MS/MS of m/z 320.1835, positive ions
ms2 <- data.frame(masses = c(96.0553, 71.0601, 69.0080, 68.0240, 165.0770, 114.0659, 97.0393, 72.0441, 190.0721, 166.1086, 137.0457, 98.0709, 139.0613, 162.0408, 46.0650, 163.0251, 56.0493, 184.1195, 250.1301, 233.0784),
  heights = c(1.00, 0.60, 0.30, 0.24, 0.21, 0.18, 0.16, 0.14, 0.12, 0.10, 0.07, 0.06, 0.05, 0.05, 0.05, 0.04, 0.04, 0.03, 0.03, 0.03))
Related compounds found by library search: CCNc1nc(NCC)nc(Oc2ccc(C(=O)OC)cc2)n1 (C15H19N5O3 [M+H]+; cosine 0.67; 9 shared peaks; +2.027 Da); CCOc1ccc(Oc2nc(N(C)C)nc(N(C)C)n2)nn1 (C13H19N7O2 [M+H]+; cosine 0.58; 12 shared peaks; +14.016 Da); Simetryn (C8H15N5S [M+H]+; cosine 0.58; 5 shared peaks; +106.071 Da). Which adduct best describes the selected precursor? [M+H]+. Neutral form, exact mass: 319.1757. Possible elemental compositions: C16H24F3NO2 (+1.0 ppm), C9H24F3N7S (-1.2 ppm), C14H21N7O2 (+1.7 ppm), C13H25F4NO3 (-2.6 ppm), C12H26N5O3P (-3.5 ppm); 11 CHNOPSFCl formulas within 5 ppm. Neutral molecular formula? C14H21N7O2. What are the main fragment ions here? 166.1086 C7H12N5+; 165.0770 C7H9N4O+; 139.0613 C5H7N4O+; 137.0457 C5H5N4O+; 97.0393 C4H5N2O+. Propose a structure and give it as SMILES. CCCOc1ccc(Oc2nc(NCC)nc(N(C)C)n2)nn1. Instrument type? Orbitrap ID-X. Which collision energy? NCE 60%.
